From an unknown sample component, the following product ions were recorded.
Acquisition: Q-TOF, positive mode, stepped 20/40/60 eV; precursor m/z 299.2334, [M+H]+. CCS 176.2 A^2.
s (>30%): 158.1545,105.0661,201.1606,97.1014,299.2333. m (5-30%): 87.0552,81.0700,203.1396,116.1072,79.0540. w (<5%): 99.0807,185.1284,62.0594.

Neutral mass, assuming [M+H]+: 299.2334 - 1.0073 = 298.2261 Da.
Mass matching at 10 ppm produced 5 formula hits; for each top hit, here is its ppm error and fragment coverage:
C16H30N2O3 +1.6 ppm, 99%
C9H27FN8O2 +6.8 ppm, 58%
C14H29F3N2O +9.8 ppm, 31%
Going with C16H30N2O3 here - most fragments fit it, +1.6 ppm off, RDBE 3.
Fragment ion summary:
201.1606 C10H21N2O2+, loss of C6H10O
158.1545 C9H20NO+, loss of C7H11NO2
105.0661 C3H9N2O2+, loss of C13H22O
97.1014 C7H13+, loss of C9H18N2O3
87.0552 C3H7N2O+, loss of C13H24O2
It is 3-(2-cyclopropyl-1-hydroxypropan-2-yl)-1-{2-[(2-methylcyclohexyl)oxy]ethyl}urea, C16H30N2O3; SMILES string CC1CCCCC1OCCNC(=O)NC(C)(CO)C1CC1.
